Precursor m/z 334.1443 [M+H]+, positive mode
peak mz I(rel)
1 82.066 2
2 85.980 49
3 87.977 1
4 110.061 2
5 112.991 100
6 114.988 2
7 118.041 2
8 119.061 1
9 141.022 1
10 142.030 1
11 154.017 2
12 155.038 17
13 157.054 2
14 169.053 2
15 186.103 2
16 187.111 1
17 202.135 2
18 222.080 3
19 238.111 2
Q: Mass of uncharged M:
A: 333.1356
Q: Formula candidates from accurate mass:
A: C13H20F5NO3 (+2.1 ppm), C11H17F2N7O3 (+2.8 ppm), C16H20ClN5O (+4.2 ppm), C10H19N7O6 (-8.0 ppm); 53 CHNOPSFCl formulas within 10 ppm
Q: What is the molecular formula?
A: C16H20ClN5O
Q: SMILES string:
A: n1c(C(C)C)ncc(Cl)c1C(=O)N1CCCC1Cn1cccn1
Q: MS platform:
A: Bruker timsTOF Pro 2
Q: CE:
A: 60 eV
Q: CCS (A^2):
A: 180.2
